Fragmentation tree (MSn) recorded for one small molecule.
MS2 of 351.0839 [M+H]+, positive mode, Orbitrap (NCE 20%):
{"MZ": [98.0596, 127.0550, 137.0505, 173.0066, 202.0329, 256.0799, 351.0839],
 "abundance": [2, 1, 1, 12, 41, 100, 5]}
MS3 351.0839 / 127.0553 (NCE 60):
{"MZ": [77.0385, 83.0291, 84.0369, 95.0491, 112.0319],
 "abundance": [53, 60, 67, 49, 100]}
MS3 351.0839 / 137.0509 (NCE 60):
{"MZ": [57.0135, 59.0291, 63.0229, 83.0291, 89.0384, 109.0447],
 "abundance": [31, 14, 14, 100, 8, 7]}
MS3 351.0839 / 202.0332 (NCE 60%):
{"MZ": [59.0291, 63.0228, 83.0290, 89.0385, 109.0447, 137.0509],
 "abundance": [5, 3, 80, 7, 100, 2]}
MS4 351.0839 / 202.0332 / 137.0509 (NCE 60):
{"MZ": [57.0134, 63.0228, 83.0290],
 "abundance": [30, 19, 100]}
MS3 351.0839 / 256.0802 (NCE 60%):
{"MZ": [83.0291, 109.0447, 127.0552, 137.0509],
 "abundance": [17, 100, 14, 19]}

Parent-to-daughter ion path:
C13H20FN2O4S2+, minus C5H11NO2S gives C8H9FNO2S+
C13H20FN2O4S2+, minus CH5NO2S gives C12H15FNO2S+
1. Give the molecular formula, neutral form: C13H19FN2O4S2
2. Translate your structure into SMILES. Cc1ccc(S(=O)(=O)N2CCCC(NS(C)(=O)=O)C2)cc1F
